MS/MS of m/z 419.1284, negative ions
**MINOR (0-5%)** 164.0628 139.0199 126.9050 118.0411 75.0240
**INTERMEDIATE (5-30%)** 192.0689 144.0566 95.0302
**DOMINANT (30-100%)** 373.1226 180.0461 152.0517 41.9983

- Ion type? [M+HCOO]-
- Formula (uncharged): C17H16F2N6O2
- Which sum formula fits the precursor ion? C18H17F2N6O4-
- Fragment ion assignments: 373.1226 C17H15F2N6O2-; 192.0689 C8H7FN5-; 180.0461 C9H7FNO2-; 152.0517 C8H7FNO-; 41.9983 CNO-
- Diagnostic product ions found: 41.9983 = cyanate
- Can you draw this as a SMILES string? Cc1nnnn1-c1cc(NC(=O)NCC(O)c2ccc(F)cc2)ccc1F
- MS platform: Orbitrap ID-X, MSn scans merged into one pseudo-MS2
- Energy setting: stepped or merged NCE 15/20/40/60
